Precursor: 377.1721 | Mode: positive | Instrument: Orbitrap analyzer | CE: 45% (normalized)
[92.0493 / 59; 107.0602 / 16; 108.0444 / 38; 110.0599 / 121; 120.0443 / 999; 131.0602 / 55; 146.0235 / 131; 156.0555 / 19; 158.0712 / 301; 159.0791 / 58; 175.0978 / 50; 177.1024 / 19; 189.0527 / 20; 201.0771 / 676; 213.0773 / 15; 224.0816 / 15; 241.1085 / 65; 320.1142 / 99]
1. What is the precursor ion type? [M+H]+
2. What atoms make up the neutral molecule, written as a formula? C20H20N6O2
3. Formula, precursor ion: C20H21N6O2+
4. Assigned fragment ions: 320.1142 C17H14N5O2+, 241.1085 C13H13N4O+, 201.0771 C10H9N4O+, 159.0791 C9H9N3+, 158.0712 C9H8N3+, 146.0235 C8H4NO2+, 120.0443 C7H6NO+, 92.0493 C6H6N+
5. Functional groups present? amide; urea; benzene ring; pyridine; imidazole
6. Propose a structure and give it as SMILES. O=C(NCc1cccnc1-n1ccnc1)Nc1cccc(C(=O)NC2CC2)c1
